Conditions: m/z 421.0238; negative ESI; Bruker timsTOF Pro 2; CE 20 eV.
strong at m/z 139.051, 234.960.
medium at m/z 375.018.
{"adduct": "[M+HCOO]-", "neutral_mass": "376.0260", "candidate_formulas": "C15H12ClF3N2O2S (-1.1 ppm), C10H7ClF6N6O (-4.8 ppm), C13H17ClF3O3PS (-5.5 ppm), C14H16O8S2 (-8.1 ppm); 202 CHNOPSFCl formulas within 10 ppm", "formula": "C15H12ClF3N2O2S", "smiles": "NC(=O)C1CCN(C(=O)c2sc3cc(C(F)(F)F)ccc3c2Cl)C1"}
